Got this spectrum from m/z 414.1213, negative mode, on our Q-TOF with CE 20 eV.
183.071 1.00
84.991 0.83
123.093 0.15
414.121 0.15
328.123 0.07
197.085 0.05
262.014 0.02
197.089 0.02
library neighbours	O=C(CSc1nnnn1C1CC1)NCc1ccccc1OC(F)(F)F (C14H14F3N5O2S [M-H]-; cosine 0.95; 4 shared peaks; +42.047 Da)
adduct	[M-H]-
formula	C17H20F3N5O2S
fragments	183.071 C7H11N4S-; 84.991 CF3O-
smiles	O=C(CSc1nnnn1C1CCCCC1)NCc1ccccc1OC(F)(F)F
